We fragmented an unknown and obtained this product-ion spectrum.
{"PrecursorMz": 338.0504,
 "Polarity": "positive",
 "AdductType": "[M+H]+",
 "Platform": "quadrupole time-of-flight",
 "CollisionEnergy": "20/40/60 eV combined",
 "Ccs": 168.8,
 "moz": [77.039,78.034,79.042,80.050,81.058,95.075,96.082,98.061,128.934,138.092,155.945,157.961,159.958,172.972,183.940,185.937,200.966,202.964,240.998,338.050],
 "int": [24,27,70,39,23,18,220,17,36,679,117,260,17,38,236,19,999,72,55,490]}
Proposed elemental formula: C14H16BrN3O2. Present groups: amide, pyridine, aryl bromide. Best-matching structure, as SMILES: Cc1noc(C)c1C(C)(C)NC(=O)c1ccncc1Br. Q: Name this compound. 3-bromo-N-[2-(3,5-dimethyl-1,2-oxazol-4-yl)propan-2-yl]pyridine-4-carboxamide.
